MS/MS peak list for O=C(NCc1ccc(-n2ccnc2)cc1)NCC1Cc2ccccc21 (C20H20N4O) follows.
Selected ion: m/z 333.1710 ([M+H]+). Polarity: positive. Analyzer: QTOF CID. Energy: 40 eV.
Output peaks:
# +++ >30%
200.083 [C11H10N3O+]
# ++ 5-30%
174.103 [C10H12N3+]	158.084 [C10H10N2+]
# + <5%
157.077 [C10H9N2+]	145.076 [C9H9N2+]	130.066 [C9H8N+]
